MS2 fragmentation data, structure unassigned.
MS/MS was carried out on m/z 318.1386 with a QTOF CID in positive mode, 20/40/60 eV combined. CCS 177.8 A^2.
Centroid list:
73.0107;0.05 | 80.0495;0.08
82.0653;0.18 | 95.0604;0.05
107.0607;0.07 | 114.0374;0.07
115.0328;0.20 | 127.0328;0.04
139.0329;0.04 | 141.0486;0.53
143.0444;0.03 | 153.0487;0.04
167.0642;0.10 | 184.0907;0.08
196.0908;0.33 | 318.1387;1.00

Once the [M+H]+ adduct is accounted for, M = 318.1386 - 1.0073 = 317.1313 Da.
Taking C15H19N5OS from the 41 candidates at 10 ppm (+0.9 ppm error, RDBE 9).
The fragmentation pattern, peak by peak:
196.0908 C9H14N3S+, loss of C6H6N2O
167.0642 C8H11N2S+, loss of C7H9N3O
141.0486 C6H9N2S+, loss of C9H11N3O
115.0328 C4H7N2S+, loss of C11H13N3O
82.0653 C5H8N+, loss of C10H12N4OS
Identified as Cc1csc(N2CCN(CC(=O)Nc3cccnc3)CC2)n1 (molecular formula C15H19N5OS).
